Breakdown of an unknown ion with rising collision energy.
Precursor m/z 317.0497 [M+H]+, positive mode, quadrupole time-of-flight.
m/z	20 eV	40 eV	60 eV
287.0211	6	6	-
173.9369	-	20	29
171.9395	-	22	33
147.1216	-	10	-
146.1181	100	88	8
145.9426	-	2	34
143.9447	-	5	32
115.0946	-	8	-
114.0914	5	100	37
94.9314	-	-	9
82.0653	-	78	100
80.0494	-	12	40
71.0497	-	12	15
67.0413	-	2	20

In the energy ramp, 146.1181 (C7H16NO2+) starts as the base peak and 82.0653 (C5H8N+) ends as it.
Annotate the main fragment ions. 171.9395 C5H3BrNO+; 146.1181 C7H16NO2+; 143.9447 C4H3BrN+; 114.0914 C6H12NO+; 82.0653 C5H8N+; 80.0494 C5H6N+; 71.0497 C4H7O+; 67.0413 C4H5N+
Predicted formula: C12H17BrN2O3
Substance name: 4-bromo-2-[(2S,4R)-4-methoxy-2-(methoxymethyl)pyrrolidine-1-carbonyl]-1H-pyrrole
Canonical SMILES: COCC1CC(OC)CN1C(=O)c1cc(Br)c[nH]1
